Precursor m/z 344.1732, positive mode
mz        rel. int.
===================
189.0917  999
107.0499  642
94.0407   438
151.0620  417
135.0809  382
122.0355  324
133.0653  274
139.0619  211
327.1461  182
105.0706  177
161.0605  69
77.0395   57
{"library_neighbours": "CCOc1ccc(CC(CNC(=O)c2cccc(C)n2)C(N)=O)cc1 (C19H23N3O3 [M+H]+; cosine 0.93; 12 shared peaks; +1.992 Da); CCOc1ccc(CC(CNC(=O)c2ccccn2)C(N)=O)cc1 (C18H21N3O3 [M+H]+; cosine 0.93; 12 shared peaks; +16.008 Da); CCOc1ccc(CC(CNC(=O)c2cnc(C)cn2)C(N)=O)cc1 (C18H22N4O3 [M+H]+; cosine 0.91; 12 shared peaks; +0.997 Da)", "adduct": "[M+H]+", "candidate_formulas": "C11H27Cl2N7O (+1.5 ppm), C15H18FN9 (-2.9 ppm), C17H21N5O3 (+4.3 ppm), C12H19F2N9O (-6.2 ppm), C11H22N9O2P (+7.3 ppm); 41 CHNOPSFCl formulas within 10 ppm", "formula": "C17H21N5O3", "fragments": "189.0917 C12H13O2+; 107.0499 C7H7O+; 94.0407 C4H4N3+", "smiles": "CCOc1ccc(CC(CNC(=O)c2nccnc2N)C(N)=O)cc1", "name": "3-[(3-aminopyrazin-2-yl)formamido]-2-[(4-ethoxyphenyl)methyl]propanamide", "instrument": "Bruker timsTOF Pro 2", "collision_energy": "stepped 20/40/60 eV"}
